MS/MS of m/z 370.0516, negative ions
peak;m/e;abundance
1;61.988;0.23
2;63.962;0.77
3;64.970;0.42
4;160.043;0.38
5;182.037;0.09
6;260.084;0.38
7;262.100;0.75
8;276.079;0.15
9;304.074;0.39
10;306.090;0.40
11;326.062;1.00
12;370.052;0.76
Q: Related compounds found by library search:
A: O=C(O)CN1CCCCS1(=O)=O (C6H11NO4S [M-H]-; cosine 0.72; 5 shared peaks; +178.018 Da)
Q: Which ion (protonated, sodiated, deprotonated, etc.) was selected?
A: [M-H]-
Q: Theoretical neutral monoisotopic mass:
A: 371.0594
Q: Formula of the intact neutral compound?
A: C16H18ClNO5S
Q: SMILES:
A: O=S1(=O)CCC(C(=O)O)C12CN(C(=O)CCc1ccccc1Cl)C2
Q: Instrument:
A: Orbitrap ID-X
Q: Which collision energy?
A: NCE 20
